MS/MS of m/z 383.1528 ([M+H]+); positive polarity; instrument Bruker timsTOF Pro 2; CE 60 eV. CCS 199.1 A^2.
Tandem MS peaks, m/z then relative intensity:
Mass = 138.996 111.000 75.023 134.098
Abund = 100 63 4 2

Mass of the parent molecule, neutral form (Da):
382.1448
Precursor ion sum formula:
C22H24ClN2O2+
Fragmentation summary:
138.996 C7H4ClO+, 111.000 C6H4Cl+, 75.023 C6H3+
Peak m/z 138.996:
C7H4ClO+
Mass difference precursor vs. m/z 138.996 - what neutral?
C15H20N2O
Formula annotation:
C22H23ClN2O2
In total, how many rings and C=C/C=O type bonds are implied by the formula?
12
Groups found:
amide; benzene ring; piperidine; aryl chloride
Structure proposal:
O=C(Nc1ccc2c(c1)CCC2)C1CCN(C(=O)c2ccc(Cl)cc2)CC1
